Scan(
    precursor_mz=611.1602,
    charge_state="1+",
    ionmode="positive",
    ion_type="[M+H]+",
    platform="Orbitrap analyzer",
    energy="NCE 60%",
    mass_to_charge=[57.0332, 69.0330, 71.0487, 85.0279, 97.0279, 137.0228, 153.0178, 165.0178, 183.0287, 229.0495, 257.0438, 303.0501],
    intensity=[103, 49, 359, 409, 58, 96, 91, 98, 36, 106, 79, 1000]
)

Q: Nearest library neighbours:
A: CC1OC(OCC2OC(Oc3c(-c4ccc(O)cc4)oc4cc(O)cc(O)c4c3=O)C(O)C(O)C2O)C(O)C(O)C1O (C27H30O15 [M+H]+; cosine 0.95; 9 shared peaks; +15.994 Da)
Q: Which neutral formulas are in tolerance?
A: C21H28F6N4O8S (-0.5 ppm), C27H30O16 (-0.8 ppm), C22H36Cl2F3N4O4PS (+0.9 ppm), C34H33Cl2FO3S (+2.9 ppm), C31H29Cl2FN4O4 (-3.4 ppm); 508 CHNOPSFCl formulas within 5 ppm
Q: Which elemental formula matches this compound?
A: C27H30O16
Q: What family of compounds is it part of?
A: Flavonoids / Flavonoid glycosides
Q: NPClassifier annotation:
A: Shikimates and Phenylpropanoids; Flavonoids; Flavonols
Q: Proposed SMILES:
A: CC1OC(OCC2OC(Oc3c(-c4ccc(O)c(O)c4)oc4cc(O)cc(O)c4c3=O)C(O)C(O)C2O)C(O)C(O)C1O
Q: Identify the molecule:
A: RUTIN
Q: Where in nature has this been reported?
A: Hypericum perforatum, Styphnolobium japonicum and 668 more
